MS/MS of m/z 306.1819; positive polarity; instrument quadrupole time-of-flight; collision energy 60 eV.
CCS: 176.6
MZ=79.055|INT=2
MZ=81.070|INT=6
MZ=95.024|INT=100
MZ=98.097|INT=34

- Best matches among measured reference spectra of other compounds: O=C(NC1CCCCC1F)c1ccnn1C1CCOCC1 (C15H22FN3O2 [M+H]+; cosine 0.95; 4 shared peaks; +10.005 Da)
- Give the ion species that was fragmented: [M+H]+
- Monoisotopic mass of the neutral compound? 305.1739
- Which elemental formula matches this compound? C16H23N3O3
- Parent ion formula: C16H24N3O3+
- What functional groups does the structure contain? carboxylic acid; amide; pyrazole
- SMILES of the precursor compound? O=C(NC1(C(=O)O)CCCCC1)c1ccnn1CC1CCC1
